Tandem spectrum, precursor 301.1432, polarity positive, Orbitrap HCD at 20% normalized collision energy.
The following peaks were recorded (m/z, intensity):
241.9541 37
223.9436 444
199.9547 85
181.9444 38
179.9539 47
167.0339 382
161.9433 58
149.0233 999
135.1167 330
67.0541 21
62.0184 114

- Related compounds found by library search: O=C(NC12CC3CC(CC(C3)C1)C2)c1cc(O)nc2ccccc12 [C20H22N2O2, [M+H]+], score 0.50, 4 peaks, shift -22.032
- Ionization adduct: [M+H]+
- Exact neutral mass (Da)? 300.1362
- Which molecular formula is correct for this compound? C18H20O4
- Annotated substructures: carboxylic acid, ester, benzene ring
- Compound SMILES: O=C(O)c1ccccc1C(=O)OC1CC2CC1C1CCCC21
